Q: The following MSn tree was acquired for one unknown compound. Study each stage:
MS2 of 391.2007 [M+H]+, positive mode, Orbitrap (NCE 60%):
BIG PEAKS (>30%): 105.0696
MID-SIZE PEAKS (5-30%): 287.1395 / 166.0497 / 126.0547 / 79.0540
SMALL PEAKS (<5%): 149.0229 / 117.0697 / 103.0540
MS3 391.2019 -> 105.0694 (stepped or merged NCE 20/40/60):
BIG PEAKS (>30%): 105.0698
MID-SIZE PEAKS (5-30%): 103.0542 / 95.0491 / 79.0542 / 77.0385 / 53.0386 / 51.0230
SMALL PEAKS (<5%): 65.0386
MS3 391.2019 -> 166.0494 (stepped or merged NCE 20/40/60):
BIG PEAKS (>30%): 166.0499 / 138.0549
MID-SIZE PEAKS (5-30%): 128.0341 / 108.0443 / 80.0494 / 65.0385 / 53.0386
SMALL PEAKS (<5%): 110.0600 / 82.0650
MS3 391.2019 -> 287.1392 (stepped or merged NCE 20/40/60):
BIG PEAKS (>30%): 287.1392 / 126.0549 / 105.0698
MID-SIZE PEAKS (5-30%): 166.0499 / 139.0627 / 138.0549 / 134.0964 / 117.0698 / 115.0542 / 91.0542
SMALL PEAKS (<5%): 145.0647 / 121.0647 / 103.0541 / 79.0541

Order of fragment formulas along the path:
C24H27N2O3+ -(C16H18N2O3)-> C8H9+
C24H27N2O3+ -(C16H19N)-> C8H8NO3+
C24H27N2O3+ -(C8H8)-> C16H19N2O3+
Write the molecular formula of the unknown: C24H26N2O3. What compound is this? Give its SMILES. Cc1ccc(COc2cn(CC(=O)NCCc3ccccc3)c(C)cc2=O)cc1.
